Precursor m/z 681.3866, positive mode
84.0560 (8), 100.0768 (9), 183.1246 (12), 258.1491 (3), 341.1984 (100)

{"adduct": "[2M+H]+", "formula": "C19H24N4O2", "fragments": "341.1984 C19H25N4O2+; 183.1246 C8H15N4O+; 100.0768 C5H10NO+; 84.0560 C3H6N3+", "groups": "amide; methoxy; benzene ring; pyrrolidine", "smiles": "COC1CC(c2nncn2C)N(C(=O)Cc2ccc3c(c2)CCC3)C1", "instrument": "Bruker timsTOF Pro 2", "collision_energy": "stepped 20/40/60 eV", "ccs": "256.3"}
